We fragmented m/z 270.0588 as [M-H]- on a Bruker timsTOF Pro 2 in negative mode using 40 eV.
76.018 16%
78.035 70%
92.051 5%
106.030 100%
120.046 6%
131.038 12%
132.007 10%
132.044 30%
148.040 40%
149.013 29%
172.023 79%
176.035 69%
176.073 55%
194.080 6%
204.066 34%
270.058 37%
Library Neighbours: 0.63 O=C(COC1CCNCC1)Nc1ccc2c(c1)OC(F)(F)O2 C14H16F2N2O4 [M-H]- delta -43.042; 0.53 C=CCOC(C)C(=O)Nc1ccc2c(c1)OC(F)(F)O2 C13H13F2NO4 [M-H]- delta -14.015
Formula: C12H11F2NO4
Fragments: 172.023 C7H4F2NO2-, 106.030 C6H4NO-, 78.035 C5H4N-
Groups: amide, benzene ring
Smiles: O=C(Nc1ccc2c(c1)OC(F)(F)O2)C1CCCO1
